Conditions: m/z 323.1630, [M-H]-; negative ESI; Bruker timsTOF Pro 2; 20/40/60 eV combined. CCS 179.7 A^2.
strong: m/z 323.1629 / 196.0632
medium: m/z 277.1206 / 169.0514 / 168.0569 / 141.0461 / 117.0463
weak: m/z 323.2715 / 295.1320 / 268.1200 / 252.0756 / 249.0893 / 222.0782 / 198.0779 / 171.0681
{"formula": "C17H20N6O", "name": "N-[(1-ethoxycyclobutyl)methyl]-3-(pyridin-4-yl)-[1,2,4]triazolo[4,3-b]pyridazin-6-amine", "smiles": "CCOC1(CNc2ccc3nnc(-c4ccncc4)n3n2)CCC1"}
